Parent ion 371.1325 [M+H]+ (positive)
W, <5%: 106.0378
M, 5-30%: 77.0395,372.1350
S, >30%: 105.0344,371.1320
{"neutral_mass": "370.1241", "formula": "C19H16F2N4O2", "groups": "amide, benzene ring, pyridine, pyrrolidine", "smiles": "O=C(c1ccccc1)N1CCC(c2nc(-c3ccc(C(F)F)nc3)no2)C1", "instrument": "Bruker timsTOF Pro 2", "collision_energy": "20/40/60 eV combined", "ccs": "189.8"}
